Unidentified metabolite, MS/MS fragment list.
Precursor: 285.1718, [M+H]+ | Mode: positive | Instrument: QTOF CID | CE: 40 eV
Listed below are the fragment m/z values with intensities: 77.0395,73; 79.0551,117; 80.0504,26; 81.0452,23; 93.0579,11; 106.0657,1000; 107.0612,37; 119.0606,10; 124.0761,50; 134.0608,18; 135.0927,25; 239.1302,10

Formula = C16H20N4O
Smiles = C1CCN(C(=O)c2ncc(C)cc2C)C(c2cn[nH]c2)C1
